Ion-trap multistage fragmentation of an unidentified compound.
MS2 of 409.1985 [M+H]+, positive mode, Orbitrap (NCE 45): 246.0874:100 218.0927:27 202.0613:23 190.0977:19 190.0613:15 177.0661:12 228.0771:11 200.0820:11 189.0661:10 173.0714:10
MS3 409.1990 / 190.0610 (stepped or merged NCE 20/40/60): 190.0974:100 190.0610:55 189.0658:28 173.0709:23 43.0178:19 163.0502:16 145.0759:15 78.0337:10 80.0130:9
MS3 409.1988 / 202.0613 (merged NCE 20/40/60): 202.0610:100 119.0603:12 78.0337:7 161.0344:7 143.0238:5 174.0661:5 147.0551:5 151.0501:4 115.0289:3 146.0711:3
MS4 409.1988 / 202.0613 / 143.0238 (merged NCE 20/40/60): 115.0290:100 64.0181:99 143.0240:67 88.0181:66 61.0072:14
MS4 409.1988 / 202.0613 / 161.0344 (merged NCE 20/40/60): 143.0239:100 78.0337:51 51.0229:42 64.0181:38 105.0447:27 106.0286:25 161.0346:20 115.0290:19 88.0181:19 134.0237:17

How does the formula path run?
C21H25N6O3+, minus C12H17N3O gives C9H8N3O2+
C21H25N6O3+, minus C11H17N3O gives C10H8N3O2+, minus C2H5NO gives C8H3N2O+
C21H25N6O3+, minus C11H17N3O gives C10H8N3O2+, minus C2H3N gives C8H5N2O2+
- What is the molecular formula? C21H24N6O3
- Connectivity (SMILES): N1(c2ncnc3oc(C)c(C(=O)N4CCN(c5ccccn5)CC4)c23)CCOCC1
- Exam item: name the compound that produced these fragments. 4-{6-METHYL-5-[4-(PYRIDIN-2-YL)PIPERAZINE-1-CARBONYL]FURO[2,3-D]PYRIMIDIN-4-YL}MORPHOLINE
